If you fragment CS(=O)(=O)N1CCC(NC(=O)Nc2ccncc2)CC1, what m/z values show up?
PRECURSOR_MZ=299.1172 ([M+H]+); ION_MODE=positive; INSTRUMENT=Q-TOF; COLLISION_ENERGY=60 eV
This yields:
strong (>30%): 95.061 [C5H7N2+]
medium (5-30%): 78.035 [C5H4N+] 121.040 [C6H5N2O+]
weak (<5%): 93.045 [C5H5N2+]
CCS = 168.3
